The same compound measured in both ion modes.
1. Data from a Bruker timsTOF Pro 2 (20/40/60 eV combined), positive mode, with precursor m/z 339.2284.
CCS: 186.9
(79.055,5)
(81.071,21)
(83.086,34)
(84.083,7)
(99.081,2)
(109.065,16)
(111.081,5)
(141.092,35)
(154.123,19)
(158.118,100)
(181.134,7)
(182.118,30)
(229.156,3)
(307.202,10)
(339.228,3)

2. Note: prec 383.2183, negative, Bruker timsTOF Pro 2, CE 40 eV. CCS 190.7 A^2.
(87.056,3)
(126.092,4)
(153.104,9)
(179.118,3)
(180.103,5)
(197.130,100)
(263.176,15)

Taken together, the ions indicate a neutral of 338.2211 from 339.2284 as [M+H]+; 338.2201 from 383.2183 as [M+HCOO]-.
What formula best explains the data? C18H30N2O4
Which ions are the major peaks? from the [M+H]+ precursor, 182.118 C10H16NO2+, 158.118 C8H16NO2+, 141.092 C8H13O2+, 83.086 C6H11+, 81.071 C6H9+
SMILES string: COC(=O)CC1(NC(=O)C(C)NC(=O)C2CCCCC2)CCCC1
